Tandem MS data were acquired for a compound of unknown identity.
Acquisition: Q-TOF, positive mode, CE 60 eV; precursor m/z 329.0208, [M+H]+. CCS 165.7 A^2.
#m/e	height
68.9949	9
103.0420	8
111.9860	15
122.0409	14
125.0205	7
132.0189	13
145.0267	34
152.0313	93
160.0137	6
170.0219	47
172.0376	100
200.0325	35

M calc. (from [M+H]+): 329.0208 - 1.0073 = 328.0135 Da
Mass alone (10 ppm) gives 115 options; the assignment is C13H7F3N2O3S, error +1.8 ppm, RDBE 10.
Product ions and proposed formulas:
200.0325 C9H5F3NO+, loss of C4H3NO2S
172.0376 C8H5F3N+, loss of C5H3NO3S
170.0219 C8H3F3N+, loss of C5H5NO3S
103.0420 C7H5N+, loss of C6H3F3NO3S
68.9949 CF3+, loss of C12H8N2O3S
Assign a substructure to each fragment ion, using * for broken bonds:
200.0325 *Cc1nc2cc(C(F)(F)F)ccc2o1
68.9949 *C(F)(F)F
Top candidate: [5-(trifluoromethyl)-1,3-benzoxazol-2-yl]methyl 1,3-thiazole-4-carboxylate, C13H7F3N2O3S, SMILES O=C(OCc1nc2cc(C(F)(F)F)ccc2o1)c1cscn1
